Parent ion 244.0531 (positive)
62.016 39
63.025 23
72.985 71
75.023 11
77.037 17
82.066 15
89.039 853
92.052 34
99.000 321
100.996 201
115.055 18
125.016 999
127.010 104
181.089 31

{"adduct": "[M+H-NH3]+", "neutral_mass": "260.0716", "candidate_formulas": "C9H10F2N4O3 (+1.1 ppm), C14H13ClN2O (+2.8 ppm), C12H12N4OS (-3.1 ppm), C7H10ClFN8 (+8.7 ppm); 30 CHNOPSFCl formulas within 10 ppm", "formula": "C14H13ClN2O", "precursor_ion": "C14H11ClNO+", "diagnostic_ions": "125.016 = chlorobenzyl", "smiles": "NC(=O)c1ccc(NCc2ccc(Cl)cc2)cc1", "instrument": "Bruker timsTOF Pro 2", "collision_energy": "60 eV", "ccs": "155.5"}
